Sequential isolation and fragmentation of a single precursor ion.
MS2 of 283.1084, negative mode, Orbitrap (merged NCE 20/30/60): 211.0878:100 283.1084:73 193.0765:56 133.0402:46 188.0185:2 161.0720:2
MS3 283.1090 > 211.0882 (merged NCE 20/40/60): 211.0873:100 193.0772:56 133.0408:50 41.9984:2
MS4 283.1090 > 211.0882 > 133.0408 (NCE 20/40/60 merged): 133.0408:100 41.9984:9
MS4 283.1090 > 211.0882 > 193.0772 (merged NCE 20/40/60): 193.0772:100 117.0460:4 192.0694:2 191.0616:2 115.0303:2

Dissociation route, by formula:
C16H15N2O3- -(C3H4O2)-> C13H11N2O- -(C6H6)-> C7H5N2O-
C16H15N2O3- -(C3H4O2)-> C13H11N2O- -(H2O)-> C13H9N2-
Note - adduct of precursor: [M-H]-. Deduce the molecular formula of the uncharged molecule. C16H16N2O3. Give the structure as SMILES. COCC(=O)Nc1ccccc1NC(=O)c1ccccc1.
